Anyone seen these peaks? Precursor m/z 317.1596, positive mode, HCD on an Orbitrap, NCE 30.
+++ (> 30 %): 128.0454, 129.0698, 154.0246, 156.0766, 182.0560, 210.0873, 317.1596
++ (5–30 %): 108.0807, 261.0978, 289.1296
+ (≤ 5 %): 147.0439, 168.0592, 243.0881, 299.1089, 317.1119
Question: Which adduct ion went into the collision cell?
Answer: [M+H]+
Question: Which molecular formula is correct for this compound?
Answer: C16H20N4O3
Question: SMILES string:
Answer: CCOc1ncc(NC(=O)Nc2ccccc2C)c(OCC)n1
